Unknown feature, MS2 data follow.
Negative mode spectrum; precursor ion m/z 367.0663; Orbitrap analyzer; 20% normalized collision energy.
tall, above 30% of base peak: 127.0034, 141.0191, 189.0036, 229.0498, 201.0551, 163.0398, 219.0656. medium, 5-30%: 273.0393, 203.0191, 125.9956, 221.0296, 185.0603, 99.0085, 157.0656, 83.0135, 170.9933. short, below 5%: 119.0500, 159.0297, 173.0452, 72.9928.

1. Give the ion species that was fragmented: [M-H]-
2. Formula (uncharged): C16H16O10
3. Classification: Phenylpropanoids and polyketides > Cinnamic acids and derivatives > Hydroxycinnamic acids and derivatives
4. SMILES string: O(C)C(=O)C(O)(CC(=O)O)C(OC(=O)C=Cc1ccc(O)cc1)C(=O)O
5. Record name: 3-hydroxy-2-[(E)-3-(4-hydroxyphenyl)prop-2-enoyl]oxy-3-methoxycarbonylpentanedioic acid
